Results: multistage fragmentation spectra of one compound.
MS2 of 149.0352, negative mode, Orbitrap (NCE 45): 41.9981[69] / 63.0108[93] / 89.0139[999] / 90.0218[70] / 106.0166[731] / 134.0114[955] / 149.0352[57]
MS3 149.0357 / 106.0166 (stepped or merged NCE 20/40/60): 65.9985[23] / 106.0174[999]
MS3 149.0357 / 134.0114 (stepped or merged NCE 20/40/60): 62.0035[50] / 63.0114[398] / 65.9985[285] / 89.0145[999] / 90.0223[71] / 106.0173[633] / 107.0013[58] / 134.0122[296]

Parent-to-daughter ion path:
C7H5N2O2-, minus C2H3O gives C5H2N2O-
C7H5N2O2-, minus CH3 gives C6H2N2O2-
Q: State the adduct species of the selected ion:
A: [M-H]-
Q: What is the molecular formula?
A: C7H6N2O2
Q: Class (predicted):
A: Organoheterocyclic compounds / Pyridines and derivatives
Q: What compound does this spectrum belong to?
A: 3-Pyridinecarbonitrile, 1,2-dihydro-4-methoxy-2-oxo-
Q: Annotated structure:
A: [nH]1ccc(OC)c(C#N)c1=O
